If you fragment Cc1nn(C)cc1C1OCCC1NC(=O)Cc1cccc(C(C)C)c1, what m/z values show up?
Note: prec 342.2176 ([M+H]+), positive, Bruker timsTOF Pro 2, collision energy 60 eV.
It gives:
strong (> 30 %): 133.102 [C10H13+]
medium (5–30 %): 117.071 [C9H9+], 105.071 [C8H9+], 109.077 [C6H9N2+], 118.077 [C9H10+], 91.055 [C7H7+], 123.093 [C7H11N2+], 97.077 [C5H9N2+], 135.092 [C8H11N2+], 152.119 [C8H14N3+], 164.119 [C9H14N3+], 86.061 [C4H8NO+], 115.055 [C9H7+], 94.066 [C6H8N+], 148.089 [C8H10N3+]
Ion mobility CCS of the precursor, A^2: 190.1
